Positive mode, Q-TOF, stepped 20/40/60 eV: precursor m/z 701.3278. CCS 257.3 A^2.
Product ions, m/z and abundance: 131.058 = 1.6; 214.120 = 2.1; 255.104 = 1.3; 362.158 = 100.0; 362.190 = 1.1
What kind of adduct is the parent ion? [2M+Na]+
Mass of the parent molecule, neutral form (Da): 339.1695
Which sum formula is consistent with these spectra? C18H21N5O2
Precursor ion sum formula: C36H42N10NaO4+
Structure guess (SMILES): C1C(=O)Nc2ccccc2C1C(=O)NCc1nnc2n1CCCCC2
